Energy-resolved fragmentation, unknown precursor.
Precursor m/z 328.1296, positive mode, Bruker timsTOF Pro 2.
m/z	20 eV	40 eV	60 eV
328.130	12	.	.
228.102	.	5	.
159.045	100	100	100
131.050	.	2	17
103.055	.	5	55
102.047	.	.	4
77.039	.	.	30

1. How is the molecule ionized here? [M+H]+
2. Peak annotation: 159.045 C10H7O2+, 131.050 C9H7O+, 103.055 C8H7+, 77.039 C6H5+
3. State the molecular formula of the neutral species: C17H17N3O4
4. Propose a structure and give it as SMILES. Cc1oc2ccccc2c1C(=O)NC1COCC1Oc1cn[nH]c1
